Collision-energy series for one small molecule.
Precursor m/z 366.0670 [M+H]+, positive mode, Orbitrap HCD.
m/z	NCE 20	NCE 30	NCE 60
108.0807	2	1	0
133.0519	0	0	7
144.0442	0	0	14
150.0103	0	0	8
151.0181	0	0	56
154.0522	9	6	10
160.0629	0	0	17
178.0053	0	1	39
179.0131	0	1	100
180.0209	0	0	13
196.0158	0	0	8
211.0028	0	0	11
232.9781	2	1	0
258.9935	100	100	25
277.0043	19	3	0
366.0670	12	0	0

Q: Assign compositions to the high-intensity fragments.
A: 258.9935 C9H8ClN2O3S+; 180.0209 C9H7ClNO+; 178.0053 C9H5ClNO+; 144.0442 C9H6NO+
Q: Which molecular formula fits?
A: C16H16ClN3O3S
Q: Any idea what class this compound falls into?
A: Benzodiazines
Q: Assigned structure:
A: Cc1ccccc1N1C(=O)c2cc(S(N)(=O)=O)c(Cl)cc2NC1C
Q: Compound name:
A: BIDD:GT0410
